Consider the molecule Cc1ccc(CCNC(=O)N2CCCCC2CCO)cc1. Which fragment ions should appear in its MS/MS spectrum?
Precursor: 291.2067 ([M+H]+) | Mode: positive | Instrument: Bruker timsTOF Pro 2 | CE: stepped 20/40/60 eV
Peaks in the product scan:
84.0818 (3), 95.0865 (7), 112.1130 (6), 113.0970 (2), 119.0864 (4), 128.0718 (3), 130.1240 (100), 156.1030 (5), 291.2077 (7)
